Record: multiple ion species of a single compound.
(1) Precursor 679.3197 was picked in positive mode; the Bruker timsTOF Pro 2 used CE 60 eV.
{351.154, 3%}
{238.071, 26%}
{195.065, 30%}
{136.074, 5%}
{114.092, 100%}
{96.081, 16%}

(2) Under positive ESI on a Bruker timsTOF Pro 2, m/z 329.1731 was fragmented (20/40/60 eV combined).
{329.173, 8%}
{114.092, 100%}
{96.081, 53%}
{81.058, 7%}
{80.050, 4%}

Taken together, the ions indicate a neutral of 328.1652 from 679.3197 as [2M+Na]+, 328.1658 from 329.1731 as [M+H]+.
1. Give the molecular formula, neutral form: C16H20N6O2
2. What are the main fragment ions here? from the [M+H]+ precursor, 114.092 C6H12NO+; 96.081 C6H10N+; 81.058 C5H7N+; 80.050 C5H6N+
3. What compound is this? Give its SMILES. n1cc(-c2noc(C3(C)CC(O)CN3C)n2)c2nc(C)cc(C)n12
4. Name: 5-(3-{5,7-dimethylpyrazolo[1,5-a]pyrimidin-3-yl}-1,2,4-oxadiazol-5-yl)-1,5-dimethylpyrrolidin-3-ol
